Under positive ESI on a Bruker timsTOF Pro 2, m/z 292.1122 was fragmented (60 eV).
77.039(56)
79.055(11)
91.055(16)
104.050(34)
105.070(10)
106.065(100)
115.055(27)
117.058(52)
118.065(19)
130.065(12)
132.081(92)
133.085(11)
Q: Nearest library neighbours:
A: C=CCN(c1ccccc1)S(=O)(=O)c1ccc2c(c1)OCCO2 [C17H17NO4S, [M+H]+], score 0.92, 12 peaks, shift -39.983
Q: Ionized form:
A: [M+H]+
Q: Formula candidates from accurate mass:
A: C14H17N3O2S (+2.7 ppm), C9H17F4N3OS (+7.1 ppm), C6H16ClF2N7O2 (+9.3 ppm); 35 CHNOPSFCl formulas within 10 ppm
Q: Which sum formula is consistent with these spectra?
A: C14H17N3O2S
Q: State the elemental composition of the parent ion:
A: C14H18N3O2S+
Q: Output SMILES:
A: C=CCN(c1ccccc1)S(=O)(=O)c1cn(C)c(C)n1
